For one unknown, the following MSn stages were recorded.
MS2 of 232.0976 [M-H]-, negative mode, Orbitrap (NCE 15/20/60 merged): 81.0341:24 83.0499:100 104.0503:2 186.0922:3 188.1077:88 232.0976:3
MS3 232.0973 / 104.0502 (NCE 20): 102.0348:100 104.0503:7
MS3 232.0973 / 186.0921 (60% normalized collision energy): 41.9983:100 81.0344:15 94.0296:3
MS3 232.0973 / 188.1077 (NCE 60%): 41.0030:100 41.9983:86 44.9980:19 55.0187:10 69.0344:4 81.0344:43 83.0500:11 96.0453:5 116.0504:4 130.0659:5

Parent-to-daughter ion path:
C13H14NO3-, minus C6H8O3 gives C7H6N-
C13H14NO3-, minus CH2O2 gives C12H12NO-
C13H14NO3-, minus CO2 gives C12H14NO-
1. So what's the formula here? C13H15NO3
2. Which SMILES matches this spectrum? c1cccc(C(C(=O)O)N2CCCCC2=O)c1
